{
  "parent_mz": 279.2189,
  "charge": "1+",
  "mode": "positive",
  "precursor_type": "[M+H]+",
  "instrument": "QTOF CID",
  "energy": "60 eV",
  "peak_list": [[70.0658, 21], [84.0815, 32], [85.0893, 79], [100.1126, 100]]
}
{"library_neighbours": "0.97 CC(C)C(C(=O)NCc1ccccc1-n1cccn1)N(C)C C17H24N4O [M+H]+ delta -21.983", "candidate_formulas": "C12H27FN4O2 (-0.6 ppm), C15H26N4O (+3.5 ppm), C12H30N4OS (-8.7 ppm), C8H23FN10 (+9.0 ppm); 7 CHNOPSFCl formulas within 10 ppm", "formula": "C15H26N4O", "precursor_ion": "C15H27N4O+", "fragments": "100.1126 C6H14N+, 85.0893 C5H11N+, 84.0815 C5H10N+", "groups": "amide, tertiary amine, piperidine, imidazole", "smiles": "CC(C)C(C(=O)N1CCC(c2c[nH]cn2)CC1)N(C)C"}
